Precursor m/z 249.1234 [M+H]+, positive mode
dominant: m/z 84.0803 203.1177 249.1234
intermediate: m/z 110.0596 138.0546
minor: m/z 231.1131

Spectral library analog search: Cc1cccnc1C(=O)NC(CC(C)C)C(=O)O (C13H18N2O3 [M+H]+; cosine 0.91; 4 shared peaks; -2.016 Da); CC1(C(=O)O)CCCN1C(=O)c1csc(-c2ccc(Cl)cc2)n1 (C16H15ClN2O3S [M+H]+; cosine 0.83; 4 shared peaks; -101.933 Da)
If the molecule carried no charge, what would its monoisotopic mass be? 248.1161
Formulas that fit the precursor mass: C13H16N2O3 (+0.1 ppm), C11H18F2N2S (+1.0 ppm), C8H17ClN6O (+3.6 ppm), C7H17N6O2P (+4.3 ppm), C10H17FN2O4 (-4.5 ppm)
Determine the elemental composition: C13H16N2O3
From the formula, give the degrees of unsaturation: 7
Structural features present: carboxylic acid; amide; pyridine; piperidine
Give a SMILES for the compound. Cc1cccc(C(=O)N2CCCCC2C(=O)O)n1
Instrument: Orbitrap ID-X
Which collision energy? NCE 20
